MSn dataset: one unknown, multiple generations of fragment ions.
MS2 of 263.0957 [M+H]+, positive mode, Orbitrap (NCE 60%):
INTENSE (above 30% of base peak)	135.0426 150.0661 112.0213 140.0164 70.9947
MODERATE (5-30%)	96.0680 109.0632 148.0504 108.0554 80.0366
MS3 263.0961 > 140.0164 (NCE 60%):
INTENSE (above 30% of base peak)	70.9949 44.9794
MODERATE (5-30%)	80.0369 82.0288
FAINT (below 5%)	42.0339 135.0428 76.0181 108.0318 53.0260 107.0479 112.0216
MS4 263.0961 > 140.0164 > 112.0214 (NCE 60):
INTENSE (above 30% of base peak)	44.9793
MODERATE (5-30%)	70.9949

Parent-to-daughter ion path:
C12H15N4OS+ -(C6H9N3)-> C6H6NOS+ -(CO)-> C5H6NS+
FORMULA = C12H14N4OS
SMILES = CNc1ccc(NC(=O)c2sc(C)nc2C)cn1
